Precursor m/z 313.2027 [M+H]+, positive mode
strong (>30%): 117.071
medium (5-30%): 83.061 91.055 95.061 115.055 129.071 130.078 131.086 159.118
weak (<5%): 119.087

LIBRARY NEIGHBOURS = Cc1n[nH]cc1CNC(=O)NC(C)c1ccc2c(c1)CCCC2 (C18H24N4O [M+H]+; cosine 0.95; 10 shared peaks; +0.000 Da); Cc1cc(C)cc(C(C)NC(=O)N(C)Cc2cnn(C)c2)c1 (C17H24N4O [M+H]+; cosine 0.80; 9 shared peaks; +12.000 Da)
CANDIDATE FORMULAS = C18H24N4O (+1.3 ppm), C8H22F2N10O (+2.6 ppm), C17H28O5 (+5.6 ppm), C14H30ClFN2O2 (-8.2 ppm); 21 CHNOPSFCl formulas within 10 ppm
FORMULA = C18H24N4O
FRAGMENTS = 117.071 C9H9+, 91.055 C7H7+, 83.061 C4H7N2+
RDBE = 9
NAME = 3-[(1-methyl-1H-pyrazol-4-yl)methyl]-1-[1-(5,6,7,8-tetrahydronaphthalen-2-yl)ethyl]urea
SMILES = CC(NC(=O)NCc1cnn(C)c1)c1ccc2c(c1)CCCC2
INSTRUMENT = Bruker timsTOF Pro 2
COLLISION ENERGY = 60 eV
CCS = 179.4
